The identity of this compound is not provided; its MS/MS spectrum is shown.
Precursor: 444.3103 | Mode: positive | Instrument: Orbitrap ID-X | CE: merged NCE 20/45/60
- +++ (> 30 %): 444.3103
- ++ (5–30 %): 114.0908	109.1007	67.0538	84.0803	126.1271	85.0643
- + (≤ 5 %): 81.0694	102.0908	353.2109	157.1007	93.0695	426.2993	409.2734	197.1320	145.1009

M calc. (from [M+H]+): 444.3103 - 1.0073 = 443.3030 Da
Candidates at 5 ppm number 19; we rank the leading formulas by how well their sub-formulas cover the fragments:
C21H42N5O3P +1.1 ppm, 95%
C27H41NO4 -1.2 ppm, 95%
C20H41N7O2S -2.8 ppm, 95%
Same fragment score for C27H41NO4 and C21H42N5O3P; reported formula C27H41NO4 (error -1.2 ppm, RDBE 8).
Fragment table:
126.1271 C8H16N+, loss of C19H26O4
114.0908 C6H12NO+, loss of C21H30O3
109.1007 C8H13+, loss of C19H29NO4
85.0643 C5H9O+, loss of C22H33NO3
84.0803 C5H10N+, loss of C22H32O4; tetrahydropyridinium (piperidine type)
81.0694 C6H9+, loss of C21H33NO4
67.0538 C5H7+, loss of C22H35NO4
Matched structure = Yibeissine, C27H41NO4, CC1=C2C(O)C3C(CC(=O)C4CC(O)CCC43C)C2CCC12OC1CC(C)CNC1C2C
How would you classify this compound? Steroids and steroid derivatives
Known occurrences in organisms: Fritillaria pallidiflora
